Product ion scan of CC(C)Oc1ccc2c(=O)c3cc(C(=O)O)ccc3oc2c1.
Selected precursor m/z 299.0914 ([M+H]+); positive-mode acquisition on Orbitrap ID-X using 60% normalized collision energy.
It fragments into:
{"mz": [128.062,129.070,139.054,185.060,211.039,213.055,239.034,257.045], "intensity": [0.08,0.12,0.16,0.26,0.15,1.00,0.13,0.26], "assignment": ["","","","C12H9O2+","C13H7O3+","C13H9O3+","C14H7O4+","C14H9O5+"]}
